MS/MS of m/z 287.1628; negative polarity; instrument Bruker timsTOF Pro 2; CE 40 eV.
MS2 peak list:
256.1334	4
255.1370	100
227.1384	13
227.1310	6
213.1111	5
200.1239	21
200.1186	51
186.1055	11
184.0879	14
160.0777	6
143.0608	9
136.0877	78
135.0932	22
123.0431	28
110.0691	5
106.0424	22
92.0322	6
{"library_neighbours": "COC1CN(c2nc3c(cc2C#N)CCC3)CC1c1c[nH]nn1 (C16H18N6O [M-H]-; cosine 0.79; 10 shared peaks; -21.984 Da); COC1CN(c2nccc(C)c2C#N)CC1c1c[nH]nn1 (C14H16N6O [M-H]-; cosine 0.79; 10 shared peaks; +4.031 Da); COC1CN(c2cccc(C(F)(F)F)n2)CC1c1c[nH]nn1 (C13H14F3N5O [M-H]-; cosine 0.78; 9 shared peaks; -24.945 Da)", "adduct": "[M-H]-", "neutral_mass": "288.1699", "candidate_formulas": "C14H20N6O (+0.8 ppm), C14H28N2S2 (+2.4 ppm), C13H24F4O2 (-4.0 ppm), C16H26F2S (-7.8 ppm); 14 CHNOPSFCl formulas within 10 ppm", "formula": "C14H20N6O", "fragments": "255.1370 C13H15N6-; 200.1186 C12H14N3-; 136.0877 C7H10N3-", "smiles": "CCc1nc(C)cc(N2CC(OC)C(c3c[nH]nn3)C2)n1"}
